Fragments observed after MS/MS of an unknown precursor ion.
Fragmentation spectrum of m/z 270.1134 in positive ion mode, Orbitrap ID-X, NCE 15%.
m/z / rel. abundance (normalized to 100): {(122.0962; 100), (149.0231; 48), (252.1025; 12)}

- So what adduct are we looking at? [M+H]+
- Formula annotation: C16H15NO3
- Structure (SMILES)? Cc1cccc(C)c1NC(=O)c1ccccc1C(=O)O
- Chemical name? Ftaxilide
